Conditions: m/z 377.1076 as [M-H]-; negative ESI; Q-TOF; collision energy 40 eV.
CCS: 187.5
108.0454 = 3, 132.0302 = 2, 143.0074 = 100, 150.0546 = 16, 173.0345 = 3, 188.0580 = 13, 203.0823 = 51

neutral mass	378.1146
candidate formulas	C19H20ClFN2O3 (+0.6 ppm), C20H15FN4O3 (+5.4 ppm), C11H21F3N4O5S (-9.5 ppm), C16H21ClF6O (-9.6 ppm); 140 CHNOPSFCl formulas within 10 ppm
formula	C19H20ClFN2O3
groups	amide, benzene ring, pyridine, aryl fluoride, aryl chloride
smiles	Cn1cc(C(=O)NC2(Cc3ccc(F)cc3Cl)CCOCC2)ccc1=O
